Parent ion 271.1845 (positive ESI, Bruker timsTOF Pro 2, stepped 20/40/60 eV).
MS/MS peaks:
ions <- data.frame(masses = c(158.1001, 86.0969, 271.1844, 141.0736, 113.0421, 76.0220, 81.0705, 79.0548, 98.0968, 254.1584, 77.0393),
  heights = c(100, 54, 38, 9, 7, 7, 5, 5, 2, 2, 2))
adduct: [M+H]+
precursor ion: C14H27N2OS+
fragments: 158.1001 C8H16NS+, 141.0736 C8H13S+, 113.0421 C6H9S+, 86.0969 C5H12N+, 76.0220 C2H6NS+
diagnostic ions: 86.0969 = leucine/isoleucine immonium
formula: C14H26N2OS
rdbe: 3
name: (2S)-2-amino-4-methyl-1-(octahydro-2H-1,4-benzothiazin-4-yl)pentan-1-one
smiles: CC(C)CC(N)C(=O)N1CCSC2CCCCC21
